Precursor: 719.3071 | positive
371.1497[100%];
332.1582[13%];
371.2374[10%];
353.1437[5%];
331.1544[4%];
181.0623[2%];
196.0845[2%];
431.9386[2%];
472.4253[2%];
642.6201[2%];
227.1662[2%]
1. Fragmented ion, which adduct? [2M+Na]+
2. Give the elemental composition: C20H20N4O2
3. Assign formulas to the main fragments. 331.1544 C20H19N4O+
4. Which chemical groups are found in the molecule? amide, alcohol, benzene ring, pyridine, pyrazole
5. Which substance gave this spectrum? {2-[5-methyl-1-(pyridin-2-yl)-1H-pyrazole-4-carbonyl]-1,2,3,4-tetrahydroisoquinolin-1-yl}methanol
6. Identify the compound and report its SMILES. Cc1c(C(=O)N2CCc3ccccc3C2CO)cnn1-c1ccccn1
7. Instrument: Bruker timsTOF Pro 2
8. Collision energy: 60 eV
9. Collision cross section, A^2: 270.9
